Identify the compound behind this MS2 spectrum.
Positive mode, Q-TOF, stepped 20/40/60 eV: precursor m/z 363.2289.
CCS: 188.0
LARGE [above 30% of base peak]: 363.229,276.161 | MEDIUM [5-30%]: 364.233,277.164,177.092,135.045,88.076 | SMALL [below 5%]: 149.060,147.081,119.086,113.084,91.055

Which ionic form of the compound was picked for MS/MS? [M+H]+
Neutral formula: C20H30N2O4
Q: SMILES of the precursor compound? CC(C)(CNC(=O)COc1cccc2c1OC(C)(C)C2)N1CCOCC1
